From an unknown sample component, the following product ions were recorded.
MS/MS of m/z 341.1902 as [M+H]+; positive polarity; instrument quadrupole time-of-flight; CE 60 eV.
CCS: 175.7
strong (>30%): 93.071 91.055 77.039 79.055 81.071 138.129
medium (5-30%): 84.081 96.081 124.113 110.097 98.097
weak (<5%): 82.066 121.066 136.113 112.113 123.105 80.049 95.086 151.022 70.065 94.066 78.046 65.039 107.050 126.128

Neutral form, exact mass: 340.1821. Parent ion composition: C17H29N2O3S+. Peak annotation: 93.071 C7H9+; 91.055 C7H7+; 77.039 C6H5+. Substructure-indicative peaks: 84.081 = tetrahydropyridinium (piperidine type). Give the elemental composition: C17H28N2O3S. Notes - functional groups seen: amide; tertiary amine; piperidine. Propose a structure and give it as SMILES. C(=O)(NCC1CCCCN1C1CC1)C1CC12CCS(=O)(=O)CC2.
